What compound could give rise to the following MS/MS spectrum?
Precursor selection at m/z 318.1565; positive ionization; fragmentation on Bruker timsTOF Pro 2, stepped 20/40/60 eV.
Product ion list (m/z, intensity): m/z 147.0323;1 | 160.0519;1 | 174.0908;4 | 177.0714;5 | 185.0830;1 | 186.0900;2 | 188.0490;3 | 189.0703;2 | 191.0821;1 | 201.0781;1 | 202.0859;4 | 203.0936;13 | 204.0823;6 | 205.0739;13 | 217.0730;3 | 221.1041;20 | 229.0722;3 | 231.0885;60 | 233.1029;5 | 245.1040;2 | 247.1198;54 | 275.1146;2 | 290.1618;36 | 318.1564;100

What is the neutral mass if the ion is [M+H]+? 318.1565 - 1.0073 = 317.1492 Da.
Candidate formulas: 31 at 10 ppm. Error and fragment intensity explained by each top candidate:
C15H19N5O3 +1.4 ppm, 93%
C10H22F3N5OS -1.6 ppm, 81%
C15H27NO2S2 +2.8 ppm, 80%
C9H20N9O2P +4.6 ppm, 90%
In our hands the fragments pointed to C15H19N5O3: +1.4 ppm, RDBE 9.
Assign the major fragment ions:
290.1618 C14H20N5O2+, loss of carbon monoxide (CO)
247.1198 C12H15N4O2+, loss of C3H5NO
231.0885 C11H11N4O2+, loss of C4H9NO
221.1041 C10H13N4O2+, loss of C5H7NO
203.0936 C10H11N4O+, loss of C5H9NO2
Top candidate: 4-(4-amino-6,7-dimethoxyquinazolin-2-yl)-3-methylpiperazin-2-one, C15H19N5O3, SMILES n1c(N2CCNC(=O)C2C)nc(N)c2cc(OC)c(OC)cc12
The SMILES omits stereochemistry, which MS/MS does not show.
